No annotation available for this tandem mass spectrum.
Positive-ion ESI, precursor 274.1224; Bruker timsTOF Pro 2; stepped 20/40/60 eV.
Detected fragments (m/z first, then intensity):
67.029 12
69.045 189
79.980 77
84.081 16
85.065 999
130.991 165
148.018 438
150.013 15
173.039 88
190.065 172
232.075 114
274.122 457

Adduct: [M+H]+. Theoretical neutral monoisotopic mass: 273.1147. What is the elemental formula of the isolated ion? C11H20N3O3S+. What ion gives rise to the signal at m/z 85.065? C5H9O+. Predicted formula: C11H19N3O3S. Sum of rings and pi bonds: 4. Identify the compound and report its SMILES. CC(C)n1cc(S(=O)(=O)NC2(C)CCOC2)cn1.
